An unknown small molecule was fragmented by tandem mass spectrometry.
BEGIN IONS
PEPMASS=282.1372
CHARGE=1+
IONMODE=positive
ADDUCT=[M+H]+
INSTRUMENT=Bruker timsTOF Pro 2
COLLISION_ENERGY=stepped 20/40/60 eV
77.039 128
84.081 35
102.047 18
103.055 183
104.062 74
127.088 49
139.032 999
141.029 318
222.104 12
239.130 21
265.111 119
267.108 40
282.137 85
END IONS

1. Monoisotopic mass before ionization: 281.1295
2. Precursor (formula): C14H21ClN3O+
3. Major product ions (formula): 139.032 C8H8Cl+; 103.055 C8H7+; 77.039 C6H5+
4. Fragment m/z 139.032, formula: C8H8Cl+
5. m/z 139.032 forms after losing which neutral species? C6H13N3O
6. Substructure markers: 84.081 = tetrahydropyridinium (piperidine type); 77.039 = phenyl
7. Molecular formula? C14H20ClN3O
8. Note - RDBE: 6
9. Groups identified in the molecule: secondary amine; urea; benzene ring; piperidine; aryl chloride
10. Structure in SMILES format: Cc1cc(CNC2CCN(C(N)=O)CC2)ccc1Cl
